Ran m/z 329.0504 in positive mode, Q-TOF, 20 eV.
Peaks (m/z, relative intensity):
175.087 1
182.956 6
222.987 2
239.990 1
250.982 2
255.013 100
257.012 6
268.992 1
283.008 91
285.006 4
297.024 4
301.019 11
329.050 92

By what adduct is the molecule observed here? [M+H]+. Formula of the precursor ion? C13H18BrN2O3+. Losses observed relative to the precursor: C2H4 (ethylene) to 301.019, C2H6O (ethanol) to 283.008, C3H6O2 (C3H6O2 (methyl acetate or propionic acid)) to 255.013. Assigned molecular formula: C13H17BrN2O3. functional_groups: ester, methoxy, aniline nitrogen, pyridine, aryl bromide. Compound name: ethyl 3-bromo-6-(3-methoxy-3-methylazetidin-1-yl)pyridine-2-carboxylate. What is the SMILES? CCOC(=O)c1nc(N2CC(C)(OC)C2)ccc1Br.
